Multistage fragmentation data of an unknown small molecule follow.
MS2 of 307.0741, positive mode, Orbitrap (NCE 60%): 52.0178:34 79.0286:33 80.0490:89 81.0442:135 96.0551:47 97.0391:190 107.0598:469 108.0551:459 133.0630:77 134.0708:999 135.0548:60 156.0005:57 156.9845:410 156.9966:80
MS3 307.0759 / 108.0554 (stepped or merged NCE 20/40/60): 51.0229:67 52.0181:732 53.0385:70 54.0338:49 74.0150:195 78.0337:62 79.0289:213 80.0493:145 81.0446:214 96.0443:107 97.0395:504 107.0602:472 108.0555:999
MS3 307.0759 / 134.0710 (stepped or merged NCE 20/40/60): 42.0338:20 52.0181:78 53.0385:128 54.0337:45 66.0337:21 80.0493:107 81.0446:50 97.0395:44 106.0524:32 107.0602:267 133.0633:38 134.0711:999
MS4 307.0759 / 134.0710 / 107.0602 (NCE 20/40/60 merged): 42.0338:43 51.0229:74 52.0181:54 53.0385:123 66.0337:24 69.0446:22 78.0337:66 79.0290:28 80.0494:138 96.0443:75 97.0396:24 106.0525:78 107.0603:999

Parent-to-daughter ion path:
C14H13ClFN4O+, minus C9H7ClFNO gives C5H6N3+
C14H13ClFN4O+, minus C7H5ClFNO gives C7H8N3+, minus CHN gives C6H7N2+
adduct: [M+H]+
formula: C14H12ClFN4O
smiles: O=C(NC1CN(c2cnccn2)C1)c1cc(F)cc(Cl)c1
